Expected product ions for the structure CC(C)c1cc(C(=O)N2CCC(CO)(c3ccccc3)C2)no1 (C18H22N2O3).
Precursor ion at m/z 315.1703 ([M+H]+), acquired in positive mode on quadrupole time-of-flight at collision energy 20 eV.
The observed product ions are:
Abundant [> 30 %]: m/z 315.171 [C18H23N2O3+], 143.086 [C11H11+], 167.082 [C8H11N2O2+], 297.160 [C18H21N2O2+]
Less abundant [5–30 %]: m/z 155.082 [C7H11N2O2+], 91.054 [C7H7+], 138.055 [C7H8NO2+]
Low abundance [≤ 5 %]: m/z 139.087 [C7H11N2O+]
CCS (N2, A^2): 177.2
